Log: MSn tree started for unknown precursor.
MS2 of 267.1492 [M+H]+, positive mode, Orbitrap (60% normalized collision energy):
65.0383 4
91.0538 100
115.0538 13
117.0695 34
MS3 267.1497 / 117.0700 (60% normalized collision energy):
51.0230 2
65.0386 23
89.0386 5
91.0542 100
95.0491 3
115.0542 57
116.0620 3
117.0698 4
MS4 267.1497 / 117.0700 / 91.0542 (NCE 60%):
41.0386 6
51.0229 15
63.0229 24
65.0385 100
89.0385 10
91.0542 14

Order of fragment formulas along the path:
C17H19N2O+, minus C8H10N2O gives C9H9+, minus C2H2 gives C7H7+
Determine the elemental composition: C17H18N2O
Structure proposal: O=C(NCc1ccccc1)NC1Cc2ccccc2C1
